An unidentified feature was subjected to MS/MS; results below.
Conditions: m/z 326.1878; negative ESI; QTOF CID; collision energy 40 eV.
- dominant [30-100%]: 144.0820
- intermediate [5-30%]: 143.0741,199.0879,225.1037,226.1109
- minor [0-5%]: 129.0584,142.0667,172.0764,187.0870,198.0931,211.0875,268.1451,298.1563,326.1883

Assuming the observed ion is [M-H]-, M is 326.1878 + 1.0073 = 327.1951 Da.
There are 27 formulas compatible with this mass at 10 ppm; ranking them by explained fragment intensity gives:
C19H25N3O2 +1.2 ppm, 100%
C15H21N9 +9.4 ppm, 97%
C9H23F2N9O2 +2.4 ppm, 96%
C14H26ClN7 +3.8 ppm, 91%
Preferred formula C19H25N3O2 -- +1.2 ppm, RDBE 9, strongest fragment support.
Assigned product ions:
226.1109 C14H14N2O-, loss of C5H10NO
225.1037 C14H13N2O-, loss of C5H11NO
199.0879 C12H11N2O-, loss of C7H13NO
198.0931 C13H12NO-, loss of C6H12N2O
144.0820 C10H10N-, loss of C9H14N2O2
143.0741 C10H9N-, loss of C9H15N2O2
Matched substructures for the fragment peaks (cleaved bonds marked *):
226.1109 *CC(*)CNC(=O)c1cc2c(C)c(C)ccc2[nH]1
225.1037 *CC(*)CNC(=O)c1cc2c(C)c(C)ccc2[nH]1
199.0879 *CNC(=O)c1cc2c(C)c(C)ccc2[nH]1
144.0820 *c1cc2c(C)c(C)ccc2[nH]1
The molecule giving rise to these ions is C1CC1N1CCOC(CNC(=O)c2cc3c(C)c(C)ccc3[nH]2)C1 (C19H25N3O2).
